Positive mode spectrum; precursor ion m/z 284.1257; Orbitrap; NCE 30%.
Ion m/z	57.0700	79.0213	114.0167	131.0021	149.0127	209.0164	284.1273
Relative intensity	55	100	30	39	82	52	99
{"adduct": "[M+Na]+", "candidate_formulas": "C15H19NO3 (-0.1 ppm), C13H21F2NS (+0.8 ppm), C8H19N7OS (-2.7 ppm), C9H20N5O2P (+3.9 ppm); 7 CHNOPSFCl formulas within 5 ppm", "formula": "C15H19NO3", "precursor_ion": "C15H19NNaO3+", "fragments": "57.0700 C4H9+", "diagnostic_ions": "57.0700 = butyl cation", "smiles": "Cc1cccc(C)c1C(=O)N1CCCC(C(=O)O)C1"}
